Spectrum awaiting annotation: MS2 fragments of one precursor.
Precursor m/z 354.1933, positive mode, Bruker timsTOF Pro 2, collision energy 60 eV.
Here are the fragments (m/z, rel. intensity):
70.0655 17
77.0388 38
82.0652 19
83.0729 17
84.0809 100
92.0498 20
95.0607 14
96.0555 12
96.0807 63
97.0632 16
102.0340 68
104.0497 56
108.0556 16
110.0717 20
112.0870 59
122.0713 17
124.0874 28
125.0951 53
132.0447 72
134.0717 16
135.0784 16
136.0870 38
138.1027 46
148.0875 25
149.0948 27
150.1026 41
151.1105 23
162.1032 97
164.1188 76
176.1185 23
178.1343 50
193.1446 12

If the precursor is [M+H]+, then M = 354.1933 - 1.0073 = 353.1860 Da.
Formula: C19H23N5O2, +2.4 ppm, RDBE 11 (one of 33 candidates at 10 ppm).
Breaking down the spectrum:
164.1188 C9H14N3+, loss of C10H10N2O2
162.1032 C9H12N3+, loss of C10H12N2O2
132.0447 C8H6NO+, loss of C11H18N4O
102.0340 C7H4N+, loss of C12H20N4O2
84.0809 C5H10N+, loss of C14H14N4O2; tetrahydropyridinium (piperidine type)
Formula C19H23N5O2 - structure CC(C)c1nc(C2CCCCN2C(=O)COc2ccccc2C#N)n[nH]1.
